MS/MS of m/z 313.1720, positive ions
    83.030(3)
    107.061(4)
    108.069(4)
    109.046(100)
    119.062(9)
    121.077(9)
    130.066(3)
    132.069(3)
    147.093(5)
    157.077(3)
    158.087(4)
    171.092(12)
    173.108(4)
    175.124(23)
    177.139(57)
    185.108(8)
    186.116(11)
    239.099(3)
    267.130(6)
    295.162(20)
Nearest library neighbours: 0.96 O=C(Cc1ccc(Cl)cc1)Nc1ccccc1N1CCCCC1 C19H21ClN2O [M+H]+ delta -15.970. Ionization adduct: [M+H]+. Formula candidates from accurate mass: C11H28N4O2S2 (-2.1 ppm), C17H26FO2P (-2.3 ppm), C18H26ClFO (-2.9 ppm), C19H21FN2O (+3.0 ppm), C13H23F3N2O3 (-4.3 ppm); 27 CHNOPSFCl formulas within 10 ppm. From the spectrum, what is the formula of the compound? C19H21FN2O. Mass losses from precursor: H2O (water) to 295.162. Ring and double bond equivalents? 10. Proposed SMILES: O=C(Cc1cccc(F)c1)Nc1ccccc1N1CCCCC1. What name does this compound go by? 2-(3-fluorophenyl)-N-[2-(piperidin-1-yl)phenyl]acetamide. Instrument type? Bruker timsTOF Pro 2. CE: 40 eV. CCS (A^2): 171.8.
